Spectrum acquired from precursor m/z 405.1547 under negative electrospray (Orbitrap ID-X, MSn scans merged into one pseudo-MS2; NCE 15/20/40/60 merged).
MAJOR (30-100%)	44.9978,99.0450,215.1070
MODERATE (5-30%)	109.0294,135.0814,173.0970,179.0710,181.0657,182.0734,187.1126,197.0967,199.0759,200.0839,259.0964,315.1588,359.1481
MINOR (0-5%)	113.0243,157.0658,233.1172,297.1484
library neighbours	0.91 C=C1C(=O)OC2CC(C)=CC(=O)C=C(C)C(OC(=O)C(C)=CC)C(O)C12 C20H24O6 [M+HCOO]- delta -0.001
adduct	[M+HCOO]-
formula	C20H24O6
class	Terpene lactones
groups	ester, lactone, ketone, alcohol
smiles	C=C1C(=O)OC2C(OC(=O)C(C)=CC)C(C)=CC(=O)C=C(C)CC(O)C12
